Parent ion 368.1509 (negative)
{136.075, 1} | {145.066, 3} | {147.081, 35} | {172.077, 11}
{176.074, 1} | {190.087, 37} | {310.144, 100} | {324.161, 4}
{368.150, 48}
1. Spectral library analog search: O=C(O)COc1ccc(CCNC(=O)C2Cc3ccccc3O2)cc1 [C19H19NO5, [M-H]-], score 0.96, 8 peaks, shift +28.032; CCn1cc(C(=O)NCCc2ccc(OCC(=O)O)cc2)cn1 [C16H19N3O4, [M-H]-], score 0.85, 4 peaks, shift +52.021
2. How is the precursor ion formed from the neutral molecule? [M-H]-
3. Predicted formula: C21H23NO5
4. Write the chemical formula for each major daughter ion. 310.144 C19H20NO3-; 190.087 C11H12NO2-; 147.081 C10H11O-
5. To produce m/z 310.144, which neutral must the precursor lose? C2H2O2
6. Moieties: carboxylic acid, amide, benzene ring
7. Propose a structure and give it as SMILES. Cc1cc2c(cc1C)OC(C(=O)NCCc1ccc(OCC(=O)O)cc1)C2
8. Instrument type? Bruker timsTOF Pro 2
9. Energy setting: stepped 20/40/60 eV
10. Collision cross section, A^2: 192.9
